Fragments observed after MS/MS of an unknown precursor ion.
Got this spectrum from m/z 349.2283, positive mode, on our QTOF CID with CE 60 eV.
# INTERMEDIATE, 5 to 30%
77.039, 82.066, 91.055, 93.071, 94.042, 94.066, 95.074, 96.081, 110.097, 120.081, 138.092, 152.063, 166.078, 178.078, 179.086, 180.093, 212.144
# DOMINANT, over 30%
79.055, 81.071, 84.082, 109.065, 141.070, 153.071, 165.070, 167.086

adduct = [M+H]+
formula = C23H28N2O
smiles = O=C(C1CC12CCNCC2)N1CCC(c2cccc3ccccc23)CC1
